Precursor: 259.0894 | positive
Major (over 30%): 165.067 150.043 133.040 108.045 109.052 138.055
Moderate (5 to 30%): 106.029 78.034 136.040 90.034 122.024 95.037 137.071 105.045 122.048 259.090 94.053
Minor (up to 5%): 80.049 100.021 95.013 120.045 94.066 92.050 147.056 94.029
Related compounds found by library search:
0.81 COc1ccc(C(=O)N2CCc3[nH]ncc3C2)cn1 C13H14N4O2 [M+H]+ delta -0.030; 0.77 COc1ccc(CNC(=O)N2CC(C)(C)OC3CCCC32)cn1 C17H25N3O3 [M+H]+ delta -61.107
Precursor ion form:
[M+H]+
Possible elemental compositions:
C11H12F2N2O3 (+2.0 ppm), C8H13F3N2O4 (-2.4 ppm), C11H15FN2O2S (-6.6 ppm), C11H12F6 (-8.5 ppm), C6H15FN4O4S (+9.0 ppm); 27 CHNOPSFCl formulas within 10 ppm
Predicted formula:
C11H12F2N2O3
Which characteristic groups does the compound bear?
amide; alcohol; methoxy; pyridine
Structure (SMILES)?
COc1ccc(C(=O)N2CC(O)(C(F)F)C2)cn1
Compound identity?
3-(difluoromethyl)-1-(6-methoxypyridine-3-carbonyl)azetidin-3-ol
Instrument:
Bruker timsTOF Pro 2
CE:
40 eV
CCS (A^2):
155.5
